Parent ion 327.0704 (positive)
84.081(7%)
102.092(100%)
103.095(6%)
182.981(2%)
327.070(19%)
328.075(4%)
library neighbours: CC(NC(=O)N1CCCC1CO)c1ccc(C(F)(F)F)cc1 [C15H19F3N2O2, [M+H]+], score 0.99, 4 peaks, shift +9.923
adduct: [M+H]+
formula: C14H19BrN2O2
precursor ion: C14H20BrN2O2+
groups: alcohol, urea, benzene ring, pyrrolidine, aryl bromide
smiles: c1ccc(CNC(=O)N2CCCC2CO)c(Br)c1C
instrument: Bruker timsTOF Pro 2
collision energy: 20 eV
ccs: 166.2
